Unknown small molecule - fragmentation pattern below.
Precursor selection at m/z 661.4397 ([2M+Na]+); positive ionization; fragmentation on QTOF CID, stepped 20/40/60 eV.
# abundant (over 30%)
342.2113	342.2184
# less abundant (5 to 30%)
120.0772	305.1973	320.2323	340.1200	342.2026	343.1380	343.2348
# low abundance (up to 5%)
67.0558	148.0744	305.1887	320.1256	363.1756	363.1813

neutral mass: 319.2260
precursor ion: C36H58N6NaO4+
fragments: 148.0744 C7H11NNaO+; 67.0558 C5H7+
formula: C18H29N3O2
rdbe: 6
groups: amide, tertiary amine, benzene ring, piperazine
smiles: Cc1cccc(C)c1OCCNC(=O)CN1CCN(C)CC1C
